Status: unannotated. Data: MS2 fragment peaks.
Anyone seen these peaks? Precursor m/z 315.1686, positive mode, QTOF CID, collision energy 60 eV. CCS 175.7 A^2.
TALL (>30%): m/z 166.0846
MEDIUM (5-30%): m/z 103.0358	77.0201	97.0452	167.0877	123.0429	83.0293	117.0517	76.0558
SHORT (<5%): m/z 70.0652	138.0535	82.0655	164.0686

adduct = [M+H]+
formula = C16H21F3N2O
groups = amide; tertiary amine; benzene ring; piperidine; trifluoromethyl
smiles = Cc1cc(C)cc(NC(=O)CN2CCCC(C(F)(F)F)C2)c1
name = N-(3,5-dimethylphenyl)-2-[3-(trifluoromethyl)piperidin-1-yl]acetamide
